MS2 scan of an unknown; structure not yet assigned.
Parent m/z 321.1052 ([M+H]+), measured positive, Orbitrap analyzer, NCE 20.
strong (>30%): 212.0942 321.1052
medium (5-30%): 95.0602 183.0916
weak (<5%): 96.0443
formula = C19H16N2OS
smiles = O=C(Nc1ccncc1)C(Sc1ccccc1)c1ccccc1
